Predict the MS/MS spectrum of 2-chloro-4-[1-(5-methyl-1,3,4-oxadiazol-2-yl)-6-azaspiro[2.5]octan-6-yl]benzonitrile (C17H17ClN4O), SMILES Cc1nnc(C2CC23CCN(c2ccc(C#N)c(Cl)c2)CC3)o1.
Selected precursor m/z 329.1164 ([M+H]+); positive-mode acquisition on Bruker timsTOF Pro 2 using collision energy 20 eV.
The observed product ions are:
strong (>30%): 165.103 [C9H13N2O+] 329.117 [C17H18ClN4O+]
medium (5-30%): 165.022 [C8H6ClN2+] 177.103
weak (<5%): 106.066 [C7H8N+] 111.056 [C5H7N2O+] 135.093 179.037 [C9H8ClN2+] 231.068 [C13H12ClN2+] 242.048 255.069 287.106 [C15H16ClN4+]
Ion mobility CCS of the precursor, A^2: 177.9
